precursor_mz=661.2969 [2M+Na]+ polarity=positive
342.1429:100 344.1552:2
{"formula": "C16H21N3O4", "instrument": "Bruker timsTOF Pro 2", "collision_energy": "60 eV", "ccs": "256.0"}
